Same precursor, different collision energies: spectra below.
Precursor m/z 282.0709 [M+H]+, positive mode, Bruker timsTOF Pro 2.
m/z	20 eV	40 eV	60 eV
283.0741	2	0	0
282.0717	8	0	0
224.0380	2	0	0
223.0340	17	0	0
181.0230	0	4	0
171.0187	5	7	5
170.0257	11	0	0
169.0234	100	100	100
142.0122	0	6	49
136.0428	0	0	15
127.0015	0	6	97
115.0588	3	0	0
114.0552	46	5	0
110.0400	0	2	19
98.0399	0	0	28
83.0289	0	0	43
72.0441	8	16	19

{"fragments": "223.0340 C10H8FN2OS+; 169.0234 C7H6FN2S+; 114.0552 C5H8NO2+; 72.0441 C3H6NO+", "formula": "C12H12FN3O2S", "smiles": "CC(=O)NCCC(=O)Nc1nc2ccc(F)cc2s1"}
